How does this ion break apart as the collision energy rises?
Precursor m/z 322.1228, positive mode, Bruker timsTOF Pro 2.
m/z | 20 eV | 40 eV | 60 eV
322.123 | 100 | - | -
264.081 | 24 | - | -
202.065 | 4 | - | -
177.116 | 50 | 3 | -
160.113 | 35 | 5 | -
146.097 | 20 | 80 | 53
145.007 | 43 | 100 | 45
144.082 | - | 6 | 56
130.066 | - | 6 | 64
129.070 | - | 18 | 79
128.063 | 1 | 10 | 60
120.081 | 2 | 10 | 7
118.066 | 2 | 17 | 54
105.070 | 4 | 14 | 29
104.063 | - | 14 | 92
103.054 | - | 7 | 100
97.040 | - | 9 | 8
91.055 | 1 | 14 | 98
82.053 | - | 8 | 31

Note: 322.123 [C15H20N3O3S+] is the top peak at low CE, replaced by 103.054 [C8H7+] once the energy is high.
Q: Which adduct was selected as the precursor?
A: [M+H]+
Q: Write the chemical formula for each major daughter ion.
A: 264.081 C12H14N3O2S+; 177.116 C11H15NO+; 160.113 C11H14N+; 146.097 C10H12N+; 145.007 C4H5N2O2S+; 144.082 C10H10N+; 130.066 C9H8N+; 129.070 C10H9+
Q: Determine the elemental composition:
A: C15H19N3O3S
Q: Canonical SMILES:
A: CC1COC(c2ccccc2)CN1S(=O)(=O)c1cnn(C)c1
